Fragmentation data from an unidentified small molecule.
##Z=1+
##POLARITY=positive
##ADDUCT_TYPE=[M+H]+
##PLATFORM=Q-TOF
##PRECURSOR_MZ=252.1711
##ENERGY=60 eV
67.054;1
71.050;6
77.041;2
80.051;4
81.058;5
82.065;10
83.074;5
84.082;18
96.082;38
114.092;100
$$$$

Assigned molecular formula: C13H21N3O2. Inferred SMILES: OCC1CCN(Cc2nc(C3CCCC3)no2)C1. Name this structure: {1-[(3-cyclopentyl-1,2,4-oxadiazol-5-yl)methyl]pyrrolidin-3-yl}methanol.
